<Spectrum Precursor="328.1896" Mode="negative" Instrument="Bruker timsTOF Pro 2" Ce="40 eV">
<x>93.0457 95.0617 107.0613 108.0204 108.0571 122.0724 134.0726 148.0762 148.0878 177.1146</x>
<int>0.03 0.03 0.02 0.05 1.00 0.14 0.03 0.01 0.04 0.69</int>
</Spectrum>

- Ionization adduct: [M-H]-
- Give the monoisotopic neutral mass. 329.1964
- Determine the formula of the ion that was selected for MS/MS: C16H22N7O-
- Assign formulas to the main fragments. 177.1146 C9H13N4-, 148.0878 C8H10N3-, 134.0726 C7H8N3-, 122.0724 C6H8N3-, 108.0571 C5H6N3-, 108.0204 C4H2N3O-, 95.0617 C5H7N2-
- Formula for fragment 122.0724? C6H8N3-
- Anyone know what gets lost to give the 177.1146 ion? C7H9N3O
- Which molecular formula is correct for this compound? C16H23N7O
- How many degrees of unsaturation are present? 9
- Structural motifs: aniline nitrogen, urea, piperazine, pyrazole, pyrimidine
- Inferred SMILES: CC(C)n1cc(NC(=O)N2CCN(c3ccnc(C)n3)CC2)cn1
